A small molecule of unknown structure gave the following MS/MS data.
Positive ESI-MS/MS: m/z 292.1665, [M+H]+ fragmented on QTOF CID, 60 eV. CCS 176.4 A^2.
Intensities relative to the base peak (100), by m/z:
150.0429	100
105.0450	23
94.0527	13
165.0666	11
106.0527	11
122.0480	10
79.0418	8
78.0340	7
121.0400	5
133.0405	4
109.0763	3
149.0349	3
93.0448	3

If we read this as [M+H]+, the neutral should be 292.1665 - 1.0073 = 291.1592 Da.
Of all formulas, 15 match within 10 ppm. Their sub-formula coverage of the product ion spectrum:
C8H21N9OS +0.8 ppm, 83%
C15H21N3O3 +3.2 ppm, 100%
C9H22N7O2P +6.7 ppm, 77%
C8H18FN9O2 +8.5 ppm, 77%
The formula C15H21N3O3 best accounts for the observed fragments, at +3.2 ppm and RDBE 7.
Peak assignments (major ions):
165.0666 C8H9N2O2+, loss of C7H13NO
150.0429 C7H6N2O2+, loss of C8H16NO
122.0480 C6H6N2O+, loss of C9H16NO2
106.0527 C6H6N2+, loss of C9H16NO3
105.0450 C6H5N2+, loss of C9H17NO3
94.0527 C5H6N2+, loss of C10H16NO3
79.0418 C5H5N+, loss of C10H17N2O3
Give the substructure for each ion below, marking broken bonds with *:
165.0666 *C(=O)Nc1cc(C)cnc1OC
106.0527 *Nc1cc(C)cnc1*
105.0450 *Nc1cc(C)cnc1*
Here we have N-(2-methoxy-5-methylpyridin-3-yl)-2-oxa-7-azaspiro[4.4]nonane-7-carboxamide, C15H21N3O3, whose SMILES is COc1ncc(C)cc1NC(=O)N1CCC2(CCOC2)C1.
The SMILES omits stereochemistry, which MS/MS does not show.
